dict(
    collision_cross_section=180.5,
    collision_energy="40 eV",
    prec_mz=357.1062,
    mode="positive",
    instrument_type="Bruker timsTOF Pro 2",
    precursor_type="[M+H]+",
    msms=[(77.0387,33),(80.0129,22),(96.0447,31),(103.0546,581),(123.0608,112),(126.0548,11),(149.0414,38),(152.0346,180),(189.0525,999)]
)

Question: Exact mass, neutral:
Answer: 356.0984
Question: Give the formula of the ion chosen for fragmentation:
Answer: C16H16F3N2O4+
Question: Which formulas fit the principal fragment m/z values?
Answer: 189.0525 C9H8F3O+, 152.0346 C7H6NO3+, 103.0546 C8H7+, 96.0447 C5H6NO+, 77.0387 C6H5+
Question: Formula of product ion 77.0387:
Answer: C6H5+
Question: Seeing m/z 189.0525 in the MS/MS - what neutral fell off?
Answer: C7H8N2O3
Question: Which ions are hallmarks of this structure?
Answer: 77.0387 = phenyl
Question: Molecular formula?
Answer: C16H15F3N2O4
Question: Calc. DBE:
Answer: 9
Question: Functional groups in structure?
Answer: amide, benzene ring, trifluoromethyl
Question: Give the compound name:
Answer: N-[(1S)-1-[4-(trifluoromethoxy)phenyl]ethyl]-4H,6H,7H-pyrano[3,4-d][1,2]oxazole-3-carboxamide
Question: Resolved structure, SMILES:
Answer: CC(NC(=O)c1noc2c1COCC2)c1ccc(OC(F)(F)F)cc1
